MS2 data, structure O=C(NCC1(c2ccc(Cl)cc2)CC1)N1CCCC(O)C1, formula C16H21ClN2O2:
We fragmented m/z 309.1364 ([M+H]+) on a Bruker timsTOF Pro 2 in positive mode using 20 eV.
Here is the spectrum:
[84.0808,0.49] (C5H10N+)
[102.0915,0.42] (C5H12NO+)
[110.0601,0.03] (C6H8NO+)
[128.0711,1.00] (C6H10NO2+)
[145.0977,0.04] (C6H13N2O2+)
[182.0738,0.43] (C10H13ClN+)
[309.1364,0.45] (C16H22ClN2O2+)
Collision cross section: 167.8
